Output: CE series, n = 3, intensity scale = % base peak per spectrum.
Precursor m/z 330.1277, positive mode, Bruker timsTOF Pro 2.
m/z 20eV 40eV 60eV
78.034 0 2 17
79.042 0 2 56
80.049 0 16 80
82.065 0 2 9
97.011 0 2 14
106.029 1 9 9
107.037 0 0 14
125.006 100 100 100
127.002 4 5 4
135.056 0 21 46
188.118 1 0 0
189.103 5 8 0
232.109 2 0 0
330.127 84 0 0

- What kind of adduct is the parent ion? [M+H]+
- Label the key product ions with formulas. 135.056 C7H7N2O+; 125.006 C6H5OS+; 107.037 C6H5NO+; 97.011 C5H5S+; 80.049 C5H6N+; 79.042 C5H5N+; 78.034 C5H4N+
- Top-ranked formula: C17H19N3O2S
- Please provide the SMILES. Cc1ccc(C(=O)NC2CCN(C(=O)c3ccncc3)CC2)s1
